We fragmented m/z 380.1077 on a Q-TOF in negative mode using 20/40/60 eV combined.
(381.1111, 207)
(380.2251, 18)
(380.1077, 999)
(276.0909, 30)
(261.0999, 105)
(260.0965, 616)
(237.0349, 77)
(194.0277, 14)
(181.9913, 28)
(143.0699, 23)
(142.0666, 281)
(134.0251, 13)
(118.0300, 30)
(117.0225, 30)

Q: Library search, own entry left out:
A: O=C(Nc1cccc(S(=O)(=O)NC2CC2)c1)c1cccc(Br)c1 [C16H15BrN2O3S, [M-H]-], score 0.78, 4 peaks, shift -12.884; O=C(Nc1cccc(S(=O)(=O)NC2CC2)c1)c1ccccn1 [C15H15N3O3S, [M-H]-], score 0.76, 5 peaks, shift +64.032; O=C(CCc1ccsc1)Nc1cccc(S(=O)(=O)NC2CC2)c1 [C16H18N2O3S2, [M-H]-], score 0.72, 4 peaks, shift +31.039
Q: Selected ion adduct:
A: [M-H]-
Q: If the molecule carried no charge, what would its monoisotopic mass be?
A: 381.1147
Q: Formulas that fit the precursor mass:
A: C20H19N3O3S (+0.7 ppm), C11H26F2N3O3PS2 (+7.5 ppm), C10H25Cl2N5O6 (-8.4 ppm); 128 CHNOPSFCl formulas within 10 ppm
Q: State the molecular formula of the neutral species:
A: C20H19N3O3S
Q: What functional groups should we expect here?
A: amide; sulfonamide; benzene ring; pyridine
Q: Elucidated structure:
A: Cc1cc(C(=O)Nc2ccc(S(=O)(=O)NC3CC3)cc2)c2ccccc2n1
